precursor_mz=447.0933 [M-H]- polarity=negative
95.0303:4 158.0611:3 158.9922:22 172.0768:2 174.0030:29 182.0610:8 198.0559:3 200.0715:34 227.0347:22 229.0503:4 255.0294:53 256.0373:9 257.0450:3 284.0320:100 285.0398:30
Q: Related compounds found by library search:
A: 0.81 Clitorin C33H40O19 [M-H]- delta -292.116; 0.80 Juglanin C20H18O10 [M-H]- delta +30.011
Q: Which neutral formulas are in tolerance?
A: C21H20O11 (0.0 ppm), C16H17FN10OS2 (-1.4 ppm), C13H24ClF2N6O3PS (-4.2 ppm); 168 CHNOPSFCl formulas within 5 ppm
Q: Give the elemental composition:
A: C21H20O11
Q: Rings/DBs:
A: 12
Q: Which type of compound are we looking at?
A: Phenylpropanoids and polyketides > Flavonoids > Flavonoid glycosides
Q: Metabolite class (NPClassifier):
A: Shikimates and Phenylpropanoids > Flavonoids > Flavonols
Q: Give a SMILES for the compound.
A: O=c1c(OC2OC(CO)C(O)C(O)C2O)c(-c2ccc(O)cc2)oc2cc(O)cc(O)c12
Q: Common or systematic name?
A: Astragalin
Q: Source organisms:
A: Camellia sinensis, Phaseolus vulgaris, Ginkgo biloba and 534 more
Q: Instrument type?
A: Orbitrap ID-X
Q: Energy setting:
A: NCE 45
